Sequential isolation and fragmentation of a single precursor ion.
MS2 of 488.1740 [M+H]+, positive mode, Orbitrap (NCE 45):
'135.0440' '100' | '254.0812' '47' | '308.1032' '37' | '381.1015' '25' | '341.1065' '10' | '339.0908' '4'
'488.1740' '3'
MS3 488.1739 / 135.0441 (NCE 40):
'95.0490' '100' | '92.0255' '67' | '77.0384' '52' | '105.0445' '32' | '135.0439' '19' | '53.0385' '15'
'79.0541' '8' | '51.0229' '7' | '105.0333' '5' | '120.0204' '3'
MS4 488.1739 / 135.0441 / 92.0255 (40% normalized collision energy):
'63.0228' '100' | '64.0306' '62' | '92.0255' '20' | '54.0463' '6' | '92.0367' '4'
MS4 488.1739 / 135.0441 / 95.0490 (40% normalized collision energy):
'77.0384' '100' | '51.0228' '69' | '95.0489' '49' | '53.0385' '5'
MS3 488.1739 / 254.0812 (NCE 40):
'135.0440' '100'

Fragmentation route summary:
C26H26N5O3S+, minus C18H19N5OS gives C8H7O2+, minus C2H3O gives C6H4O+
C26H26N5O3S+, minus C18H19N5OS gives C8H7O2+, minus C2O gives C6H7O+
Q: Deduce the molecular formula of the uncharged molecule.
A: C26H25N5O3S
Q: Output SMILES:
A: COc1ccccc1C(=O)Nc1ccc(-c2nnc(SCC(=O)Nc3ccc(C)cc3)n2C)cc1
